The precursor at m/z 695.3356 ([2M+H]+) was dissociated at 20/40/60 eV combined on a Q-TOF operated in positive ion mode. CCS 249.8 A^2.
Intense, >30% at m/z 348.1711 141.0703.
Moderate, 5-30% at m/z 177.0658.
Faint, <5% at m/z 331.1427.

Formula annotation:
C21H21N3O2
What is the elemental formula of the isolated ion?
C42H43N6O4+
Groups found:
amide; urea; benzene ring
Molecular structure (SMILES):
CN(Cc1ccc2ccccc2c1)C(=O)c1ccc(CNC(N)=O)cc1
